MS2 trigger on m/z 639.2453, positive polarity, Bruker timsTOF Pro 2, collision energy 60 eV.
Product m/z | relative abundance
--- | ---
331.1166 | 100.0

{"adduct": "[2M+Na]+", "formula": "C17H16N4O2", "fragments": "331.1166 C17H16N4NaO2+"}
